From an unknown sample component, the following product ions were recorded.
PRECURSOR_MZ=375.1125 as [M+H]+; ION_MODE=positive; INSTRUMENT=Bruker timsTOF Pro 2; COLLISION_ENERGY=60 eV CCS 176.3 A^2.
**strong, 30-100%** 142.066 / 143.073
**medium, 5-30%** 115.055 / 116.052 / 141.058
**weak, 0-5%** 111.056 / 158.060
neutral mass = 374.1049
precursor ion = C17H19N4O4S+
fragments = 143.073 C10H9N+; 142.066 C10H8N+
formula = C17H18N4O4S
rdbe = 11
groups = sulfonamide, benzene ring, pyridine, morpholine
smiles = Cc1nnc(C2CN(S(=O)(=O)c3ccc(C)c4ncccc34)CCO2)o1
